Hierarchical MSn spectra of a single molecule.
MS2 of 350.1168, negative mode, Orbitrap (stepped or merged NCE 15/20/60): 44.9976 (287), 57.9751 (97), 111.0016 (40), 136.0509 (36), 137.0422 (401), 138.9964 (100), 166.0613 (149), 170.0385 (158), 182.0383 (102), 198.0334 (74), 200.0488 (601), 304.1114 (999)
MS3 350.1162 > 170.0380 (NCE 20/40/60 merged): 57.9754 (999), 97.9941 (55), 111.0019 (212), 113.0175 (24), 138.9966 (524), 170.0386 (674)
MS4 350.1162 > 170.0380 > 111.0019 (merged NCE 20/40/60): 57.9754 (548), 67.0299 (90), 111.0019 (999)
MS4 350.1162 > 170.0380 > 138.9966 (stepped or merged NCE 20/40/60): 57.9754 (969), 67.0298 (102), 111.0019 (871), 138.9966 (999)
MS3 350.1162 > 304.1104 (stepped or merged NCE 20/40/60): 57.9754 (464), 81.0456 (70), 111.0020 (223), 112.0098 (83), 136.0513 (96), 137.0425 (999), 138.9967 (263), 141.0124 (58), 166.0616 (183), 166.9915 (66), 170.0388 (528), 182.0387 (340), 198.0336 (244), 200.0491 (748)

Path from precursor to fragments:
C16H20N3O4S- -(C10H12O3)-> C6H8N3OS- -(C2H5NO)-> C4H3N2S-
C16H20N3O4S- -(C10H12O3)-> C6H8N3OS- -(CH5N)-> C5H3N2OS-
C16H20N3O4S- -(CH2O2)-> C15H18N3O2S-
Q: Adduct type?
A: [M+HCOO]-
Q: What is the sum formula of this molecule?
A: C15H19N3O2S
Q: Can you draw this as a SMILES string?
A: n1cc(CO)n(CC(=O)NC)c1SCc1ccccc1C
